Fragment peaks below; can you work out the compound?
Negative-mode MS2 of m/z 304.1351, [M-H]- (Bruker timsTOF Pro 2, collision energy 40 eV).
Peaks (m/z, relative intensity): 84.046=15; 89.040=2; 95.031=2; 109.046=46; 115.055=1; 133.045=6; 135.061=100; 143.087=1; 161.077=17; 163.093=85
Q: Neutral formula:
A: C17H20FNO3
Q: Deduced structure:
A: O=C(O)C1(C(=O)N2CCC(Cc3cccc(F)c3)CC2)CC1
